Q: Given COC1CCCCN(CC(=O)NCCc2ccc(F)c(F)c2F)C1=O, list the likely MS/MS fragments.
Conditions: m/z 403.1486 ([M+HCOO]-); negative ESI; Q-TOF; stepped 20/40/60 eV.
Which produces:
major: 154.0473 357.1434 337.1367. moderate: 152.0318 145.0275 162.0361 182.0822. minor: 317.1300.
Ion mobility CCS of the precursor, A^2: 187.2
